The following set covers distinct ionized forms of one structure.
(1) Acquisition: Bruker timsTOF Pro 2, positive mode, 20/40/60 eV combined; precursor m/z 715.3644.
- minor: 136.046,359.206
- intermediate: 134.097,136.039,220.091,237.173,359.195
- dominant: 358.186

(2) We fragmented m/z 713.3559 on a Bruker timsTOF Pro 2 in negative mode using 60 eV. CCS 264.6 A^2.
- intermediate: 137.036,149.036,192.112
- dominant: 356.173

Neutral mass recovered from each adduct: 357.1786 from 715.3644 as [2M+H]+, 357.1816 from 713.3559 as [2M-H]-.
1. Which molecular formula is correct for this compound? C18H23N5O3
2. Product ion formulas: from the [2M-H]- precursor, 356.173 C18H22N5O3-; 149.036 C7H5N2O2-; 137.036 C6H5N2O2-
3. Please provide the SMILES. COCc1n[nH]c(C2CN(C(=O)c3cccnc3OC)CC2C2CC2)n1
